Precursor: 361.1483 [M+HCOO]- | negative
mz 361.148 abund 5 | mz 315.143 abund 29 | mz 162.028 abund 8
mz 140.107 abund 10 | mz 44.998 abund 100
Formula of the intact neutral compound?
C14H19F3N4O
Substructures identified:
amide; pyrrolidine; pyrimidine; trifluoromethyl
Annotated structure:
CC(C)(C)NC(=O)C1CCN(c2cc(C(F)(F)F)ncn2)C1
Instrument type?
Orbitrap ID-X
Which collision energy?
stepped or merged NCE 15/20/60
